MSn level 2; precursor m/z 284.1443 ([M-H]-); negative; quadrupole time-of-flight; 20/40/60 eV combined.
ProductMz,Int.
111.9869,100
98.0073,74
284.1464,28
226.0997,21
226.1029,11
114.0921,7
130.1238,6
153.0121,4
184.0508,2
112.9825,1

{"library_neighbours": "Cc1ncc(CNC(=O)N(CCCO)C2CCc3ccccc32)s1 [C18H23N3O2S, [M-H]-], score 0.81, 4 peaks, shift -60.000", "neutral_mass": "285.1511", "formula": "C13H23N3O2S", "fragments": "226.1029 C10H16N3OS-, 153.0121 C6H5N2OS-, 130.1238 C7H16NO-, 114.0921 C6H12NO-, 98.0073 C4H4NS-", "smiles": "c1(C)ncc(CNC(=O)N(CC(C)(C)O)C(C)C)s1"}
